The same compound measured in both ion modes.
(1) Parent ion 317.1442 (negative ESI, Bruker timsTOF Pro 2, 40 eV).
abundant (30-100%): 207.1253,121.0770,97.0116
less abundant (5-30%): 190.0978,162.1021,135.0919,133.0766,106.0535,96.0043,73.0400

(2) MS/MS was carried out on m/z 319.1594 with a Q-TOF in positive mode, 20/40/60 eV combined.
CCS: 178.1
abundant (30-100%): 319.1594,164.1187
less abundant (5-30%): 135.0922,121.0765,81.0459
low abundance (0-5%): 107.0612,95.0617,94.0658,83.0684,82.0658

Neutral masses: 318.1515 from 317.1442 as [M-H]-, 318.1521 from 319.1594 as [M+H]+.
Suggest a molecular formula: C16H22N4OS. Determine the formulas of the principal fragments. from the [M-H]- precursor, 207.1253 C10H15N4O-, 162.1021 C9H12N3-, 133.0766 C8H9N2-, 121.0770 C7H9N2-, 97.0116 C5H5S-. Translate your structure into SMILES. O=C(CN1CCCC(c2ccn[nH]2)C1)NCCc1cccs1.
